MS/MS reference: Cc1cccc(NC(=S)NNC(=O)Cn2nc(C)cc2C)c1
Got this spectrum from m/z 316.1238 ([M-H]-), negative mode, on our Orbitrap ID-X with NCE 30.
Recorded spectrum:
57.976=3 <CNS->
71.025=3 <C2H3N2O->
95.062=66 <C5H7N2->
131.062=67
163.034=2 <C8H7N2S->
167.094=100 <C7H11N4O->
282.136=24
